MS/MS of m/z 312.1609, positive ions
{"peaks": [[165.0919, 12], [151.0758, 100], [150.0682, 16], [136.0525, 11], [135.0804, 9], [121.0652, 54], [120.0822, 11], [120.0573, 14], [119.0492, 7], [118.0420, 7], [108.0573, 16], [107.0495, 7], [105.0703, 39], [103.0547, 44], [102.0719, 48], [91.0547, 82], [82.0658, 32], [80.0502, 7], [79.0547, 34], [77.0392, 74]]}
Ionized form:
[M+H]+
From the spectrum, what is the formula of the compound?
C16H22FNO4
Formula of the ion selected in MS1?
C16H23FNO4+
Annotate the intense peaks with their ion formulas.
151.0758 C9H11O2+; 121.0652 C8H9O+; 105.0703 C8H9+; 103.0547 C8H7+; 102.0719 C5H9FN+; 91.0547 C7H7+; 82.0658 C5H8N+; 79.0547 C6H7+
Groups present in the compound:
amide; alcohol; methoxy; benzene ring; pyrrolidine
Structure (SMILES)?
COc1cc(CCC(=O)N2CC(F)CC2CO)cc(OC)c1
Which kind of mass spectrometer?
Bruker timsTOF Pro 2
CE:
60 eV
CCS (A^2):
164.5
